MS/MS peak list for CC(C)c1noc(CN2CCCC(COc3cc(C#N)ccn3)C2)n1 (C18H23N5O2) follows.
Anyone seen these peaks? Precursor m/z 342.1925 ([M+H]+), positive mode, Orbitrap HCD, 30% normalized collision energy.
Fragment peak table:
# LARGE
230.129
# MEDIUM
222.160 / 110.096 / 58.065
# SMALL
180.113
